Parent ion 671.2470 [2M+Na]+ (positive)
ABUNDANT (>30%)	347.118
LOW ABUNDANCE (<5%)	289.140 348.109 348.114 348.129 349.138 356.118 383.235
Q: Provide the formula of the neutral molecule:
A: C16H18F2N2O3
Q: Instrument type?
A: Bruker timsTOF Pro 2
Q: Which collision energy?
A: 20 eV
Q: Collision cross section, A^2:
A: 254.2
